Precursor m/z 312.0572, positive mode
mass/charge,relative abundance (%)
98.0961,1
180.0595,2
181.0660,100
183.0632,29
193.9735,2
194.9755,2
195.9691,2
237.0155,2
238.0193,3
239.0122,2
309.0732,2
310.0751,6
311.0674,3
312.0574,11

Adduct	[M+H]+
Neutral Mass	311.0495
Formula	C13H14ClN3O2S
Smiles	O=S(=O)(c1c[nH]cn1)N1CCCCc2cc(Cl)ccc21
Name	7-chloro-1-(1H-imidazole-4-sulfonyl)-2,3,4,5-tetrahydro-1H-1-benzazepine
Instrument	Bruker timsTOF Pro 2
Collision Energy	20 eV
Ccs	171.3
